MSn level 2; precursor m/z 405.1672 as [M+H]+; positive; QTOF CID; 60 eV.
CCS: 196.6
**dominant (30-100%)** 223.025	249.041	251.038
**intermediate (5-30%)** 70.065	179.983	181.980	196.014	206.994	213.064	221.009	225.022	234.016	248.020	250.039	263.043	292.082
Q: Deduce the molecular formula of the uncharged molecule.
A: C18H24ClF3N4O
Q: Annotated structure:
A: CC(C(=O)N1CCCCC1)N1CCN(c2ncc(C(F)(F)F)cc2Cl)CC1
